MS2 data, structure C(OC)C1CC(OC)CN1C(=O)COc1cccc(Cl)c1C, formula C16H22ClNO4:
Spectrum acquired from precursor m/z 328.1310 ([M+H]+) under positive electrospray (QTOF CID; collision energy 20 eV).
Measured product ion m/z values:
strong (>30%): 296.1052 328.1313
medium (5-30%): 155.0953 268.1105 126.0923
weak (<5%): 158.1185 114.0922 146.1186 264.0796 155.0268 125.0847 256.0747 186.1135
